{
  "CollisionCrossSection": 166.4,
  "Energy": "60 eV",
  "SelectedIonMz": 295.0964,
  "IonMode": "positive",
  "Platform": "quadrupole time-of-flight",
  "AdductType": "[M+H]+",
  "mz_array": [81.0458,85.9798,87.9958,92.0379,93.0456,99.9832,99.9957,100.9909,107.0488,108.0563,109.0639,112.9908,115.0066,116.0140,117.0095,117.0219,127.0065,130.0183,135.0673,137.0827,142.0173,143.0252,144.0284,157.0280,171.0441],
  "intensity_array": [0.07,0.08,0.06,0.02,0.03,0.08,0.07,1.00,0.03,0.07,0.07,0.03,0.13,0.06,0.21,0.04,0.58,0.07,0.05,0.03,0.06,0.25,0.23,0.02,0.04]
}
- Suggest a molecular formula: C13H15ClN4O2
- Predicted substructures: aniline nitrogen; morpholine; furan; pyrimidine; aryl chloride
- Translate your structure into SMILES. c1(C)ccc(C2CN(c3ncnc(N)c3Cl)CCO2)o1
- Identified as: 5-chloro-6-[2-(5-methylfuran-2-yl)morpholin-4-yl]pyrimidin-4-amine
